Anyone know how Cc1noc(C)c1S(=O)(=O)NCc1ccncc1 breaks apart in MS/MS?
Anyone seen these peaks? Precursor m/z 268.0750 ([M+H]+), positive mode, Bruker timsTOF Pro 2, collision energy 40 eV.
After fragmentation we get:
mz: 107.061, RelativeIntensity: 100, annotation: C6H7N2+
mz: 80.050, RelativeIntensity: 43, annotation: C5H6N+
mz: 79.043, RelativeIntensity: 7, annotation: C5H5N+
mz: 93.058, RelativeIntensity: 4, annotation: C6H7N+
